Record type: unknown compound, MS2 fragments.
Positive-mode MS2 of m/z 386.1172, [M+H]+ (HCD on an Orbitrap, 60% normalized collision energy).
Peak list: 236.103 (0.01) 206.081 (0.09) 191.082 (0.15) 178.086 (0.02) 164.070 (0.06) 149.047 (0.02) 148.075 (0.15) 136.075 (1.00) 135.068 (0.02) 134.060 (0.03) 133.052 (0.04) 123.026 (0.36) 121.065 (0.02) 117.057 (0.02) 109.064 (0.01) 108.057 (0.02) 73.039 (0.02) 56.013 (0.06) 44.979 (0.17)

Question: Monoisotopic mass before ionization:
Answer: 385.1096
Question: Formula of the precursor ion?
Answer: C19H20N3O4S+
Question: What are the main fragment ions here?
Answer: 191.082 C10H11N2O2+; 148.075 C9H10NO+; 136.075 C8H10NO+; 123.026 C7H7S+; 44.979 CHS+
Question: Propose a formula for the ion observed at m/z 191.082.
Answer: C10H11N2O2+
Question: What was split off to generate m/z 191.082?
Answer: C9H9NO2S
Question: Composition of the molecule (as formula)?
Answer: C19H19N3O4S
Question: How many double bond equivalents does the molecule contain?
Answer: 12
Question: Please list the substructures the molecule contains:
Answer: amide; lactam; methoxy; thioether; benzene ring; piperazine
Question: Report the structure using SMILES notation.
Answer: COc1cccc(N2CC(=O)N(NC(=O)CSc3ccccc3)CC2=O)c1
